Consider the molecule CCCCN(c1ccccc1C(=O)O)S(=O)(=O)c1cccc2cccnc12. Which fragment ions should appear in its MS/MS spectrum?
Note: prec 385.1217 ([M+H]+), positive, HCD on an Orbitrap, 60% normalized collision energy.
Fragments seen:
[106.0648, 4%] C7H8N+
[128.0493, 7%] C9H6N+
[132.0442, 100%] C8H6NO+
[146.0599, 3%] C9H8NO+
[150.0548, 35%] C8H8NO2+
[158.0963, 3%] C11H12N+
